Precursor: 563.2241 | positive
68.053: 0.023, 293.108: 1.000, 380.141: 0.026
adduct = [2M+Na]+
neutral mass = 270.1180
formula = C13H16F2N2O2
instrument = Bruker timsTOF Pro 2
collision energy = 40 eV
ccs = 216.6
